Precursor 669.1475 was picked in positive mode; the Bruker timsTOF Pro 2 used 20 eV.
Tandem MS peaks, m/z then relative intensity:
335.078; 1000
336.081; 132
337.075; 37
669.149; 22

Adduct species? [2M+H]+
Give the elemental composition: C14H14ClF3N2O2
